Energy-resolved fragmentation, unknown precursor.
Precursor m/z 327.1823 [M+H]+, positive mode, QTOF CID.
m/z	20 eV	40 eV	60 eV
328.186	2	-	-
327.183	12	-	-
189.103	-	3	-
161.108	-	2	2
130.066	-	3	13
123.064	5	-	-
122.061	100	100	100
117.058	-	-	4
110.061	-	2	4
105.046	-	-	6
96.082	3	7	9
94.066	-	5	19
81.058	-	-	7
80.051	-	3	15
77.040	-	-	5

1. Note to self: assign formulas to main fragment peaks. 130.066 C9H8N+; 122.061 C7H8NO+; 94.066 C6H8N+; 80.051 C5H6N+
2. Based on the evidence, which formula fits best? C18H22N4O2
3. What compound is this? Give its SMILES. Cc1ccc(C(=O)NCC2CC(=O)N(C)C2c2ccncc2)n1C
